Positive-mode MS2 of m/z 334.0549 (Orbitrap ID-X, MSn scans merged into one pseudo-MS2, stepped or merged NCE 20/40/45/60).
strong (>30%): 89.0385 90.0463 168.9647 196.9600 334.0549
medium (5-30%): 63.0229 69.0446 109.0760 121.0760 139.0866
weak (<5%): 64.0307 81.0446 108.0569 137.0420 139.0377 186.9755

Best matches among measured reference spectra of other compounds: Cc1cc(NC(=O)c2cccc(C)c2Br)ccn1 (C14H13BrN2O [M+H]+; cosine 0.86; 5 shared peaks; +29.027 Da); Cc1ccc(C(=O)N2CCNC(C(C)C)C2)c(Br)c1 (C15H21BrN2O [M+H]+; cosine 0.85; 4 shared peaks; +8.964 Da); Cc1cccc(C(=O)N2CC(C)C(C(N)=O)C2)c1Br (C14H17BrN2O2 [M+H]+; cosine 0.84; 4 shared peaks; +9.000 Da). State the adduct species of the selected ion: [M+H]+. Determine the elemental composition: C15H16BrN3O. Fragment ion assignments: 196.9600 C8H6BrO+, 168.9647 C7H6Br+, 121.0760 C7H9N2+, 109.0760 C6H9N2+, 90.0463 C7H6+, 89.0385 C7H5+, 81.0446 C4H5N2+, 69.0446 C3H5N2+. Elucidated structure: c1(Br)cccc(C(=O)N2CC(Cn3ccnc3)C2)c1C.
